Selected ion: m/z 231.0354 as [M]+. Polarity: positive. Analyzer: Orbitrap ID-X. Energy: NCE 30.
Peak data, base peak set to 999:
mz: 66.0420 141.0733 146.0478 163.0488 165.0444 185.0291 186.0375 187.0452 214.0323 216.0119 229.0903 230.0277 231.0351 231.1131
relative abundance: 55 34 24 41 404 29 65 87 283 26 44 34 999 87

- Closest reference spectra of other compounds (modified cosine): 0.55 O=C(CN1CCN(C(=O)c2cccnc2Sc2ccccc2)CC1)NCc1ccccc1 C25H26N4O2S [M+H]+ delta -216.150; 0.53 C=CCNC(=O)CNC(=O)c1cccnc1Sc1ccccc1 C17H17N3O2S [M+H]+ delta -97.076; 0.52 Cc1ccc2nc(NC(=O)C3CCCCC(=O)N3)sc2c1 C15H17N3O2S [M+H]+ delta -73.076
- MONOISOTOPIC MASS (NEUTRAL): 231.0354
- Formulas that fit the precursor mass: C6H15Cl2N3S (-1.8 ppm), C6H8F3NO5 (+2.1 ppm), C12H9NO2S (+2.4 ppm), C9H10FNO3S (-2.6 ppm), C7H4F3N5O (-3.7 ppm); 7 CHNOPSFCl formulas within 5 ppm
- Formula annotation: C12H9NO2S
- Into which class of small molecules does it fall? N-alkylindoles
- In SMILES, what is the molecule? Cn1c2ccccc2c2cc(C(=O)O)sc21
